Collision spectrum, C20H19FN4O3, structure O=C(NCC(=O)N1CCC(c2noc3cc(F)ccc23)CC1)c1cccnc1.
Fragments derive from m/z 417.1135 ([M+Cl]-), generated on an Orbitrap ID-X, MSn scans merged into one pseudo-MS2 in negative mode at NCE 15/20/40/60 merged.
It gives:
LARGE at m/z 136.0200,303.0294,381.1363,417.1129.
MEDIUM at m/z 44.9977.
